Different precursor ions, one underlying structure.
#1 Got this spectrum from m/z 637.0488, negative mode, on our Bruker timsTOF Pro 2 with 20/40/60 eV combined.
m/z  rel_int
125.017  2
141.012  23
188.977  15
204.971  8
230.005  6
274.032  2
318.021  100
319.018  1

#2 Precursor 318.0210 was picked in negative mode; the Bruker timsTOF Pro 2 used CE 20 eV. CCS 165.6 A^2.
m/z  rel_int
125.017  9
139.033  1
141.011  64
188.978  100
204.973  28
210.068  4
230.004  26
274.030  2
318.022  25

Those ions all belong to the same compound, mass 319.0280 from 637.0488 as [2M-H]-; 319.0283 from 318.0210 as [M-H]-.
{"formula": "C12H14ClNO5S", "fragments": "from the [2M-H]- precursor, 318.021 C12H13ClNO5S-, 230.005 C9H9ClNO2S-, 188.977 C7H6ClO2S-", "smiles": "Cc1ccc(Cl)cc1S(=O)(=O)N1CCOCC1C(=O)O"}
